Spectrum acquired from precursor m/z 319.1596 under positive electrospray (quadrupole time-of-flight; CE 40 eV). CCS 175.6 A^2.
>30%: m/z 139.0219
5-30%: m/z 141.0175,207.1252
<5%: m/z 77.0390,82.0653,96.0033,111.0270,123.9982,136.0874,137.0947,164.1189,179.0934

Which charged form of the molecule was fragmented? [M+H]+. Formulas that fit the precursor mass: C14H27N2O2PS (-2.4 ppm), C16H28ClO2P (+2.4 ppm), C16H22N4OS (+2.8 ppm); 33 CHNOPSFCl formulas within 10 ppm. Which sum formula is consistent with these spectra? C16H22N4OS. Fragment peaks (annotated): 207.1252 C10H15N4O+; 164.1189 C9H14N3+; 139.0219 C7H7OS+; 136.0874 C7H10N3+. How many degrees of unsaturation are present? 8. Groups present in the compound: amide, piperidine, thiophene. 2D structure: CCc1ccc(C(=O)N2CCC(c3nncn3CC)CC2)s1.
